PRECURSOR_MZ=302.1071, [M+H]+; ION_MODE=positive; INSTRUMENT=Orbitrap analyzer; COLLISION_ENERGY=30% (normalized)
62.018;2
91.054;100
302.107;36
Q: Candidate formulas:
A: C14H15N5OS (+0.3 ppm), C9H19NO10 (-3.6 ppm), C11H22ClFNO3P (-3.9 ppm); 18 CHNOPSFCl formulas within 5 ppm
Q: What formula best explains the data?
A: C14H15N5OS
Q: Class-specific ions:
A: 91.054 = benzyl/tropylium
Q: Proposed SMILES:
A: Nc1ncn(Cc2ccccc2)c2nc(SCCO)nc1-2
